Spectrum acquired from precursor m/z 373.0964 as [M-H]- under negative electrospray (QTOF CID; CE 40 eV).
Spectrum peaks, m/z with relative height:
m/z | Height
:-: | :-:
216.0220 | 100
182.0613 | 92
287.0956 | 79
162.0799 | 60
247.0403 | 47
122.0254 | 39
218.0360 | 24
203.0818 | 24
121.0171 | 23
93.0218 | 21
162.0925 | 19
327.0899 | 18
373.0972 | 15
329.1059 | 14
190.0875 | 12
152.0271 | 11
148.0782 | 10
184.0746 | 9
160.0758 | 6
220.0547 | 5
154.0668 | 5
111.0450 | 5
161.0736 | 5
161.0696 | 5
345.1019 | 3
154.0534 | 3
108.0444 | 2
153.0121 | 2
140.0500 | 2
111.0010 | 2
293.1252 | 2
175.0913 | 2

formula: C19H19ClN2O4
groups: carboxylic acid, amide, benzene ring, pyridine, aryl chloride
smiles: O=C(NC1(C(=O)O)CCCC1)c1ccc(=O)n(Cc2ccccc2Cl)c1
name: 1-{1-[(2-chlorophenyl)methyl]-6-oxo-1,6-dihydropyridine-3-amido}cyclopentane-1-carboxylic acid
